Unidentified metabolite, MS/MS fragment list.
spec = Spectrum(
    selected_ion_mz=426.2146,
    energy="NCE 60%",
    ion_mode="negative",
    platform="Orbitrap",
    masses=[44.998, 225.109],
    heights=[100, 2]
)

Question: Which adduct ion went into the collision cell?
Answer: [M+HCOO]-
Question: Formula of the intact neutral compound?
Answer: C21H27N5O2
Question: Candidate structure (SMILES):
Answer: C1C(Cn2cc(C(=O)NC3CCCCC3)nn2)CC(=O)N1Cc1ccccc1
